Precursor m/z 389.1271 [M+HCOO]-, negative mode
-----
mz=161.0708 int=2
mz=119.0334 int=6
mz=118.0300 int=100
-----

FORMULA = C17H20N4O2S
FRAGMENTS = 118.0300 C7H4NO-
RDBE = 10
SMILES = Cc1cnc(C(C)(C)NC(=O)NCCOc2ccc(C#N)cc2)s1
INSTRUMENT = Bruker timsTOF Pro 2
COLLISION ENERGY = 20 eV
CCS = 196.8
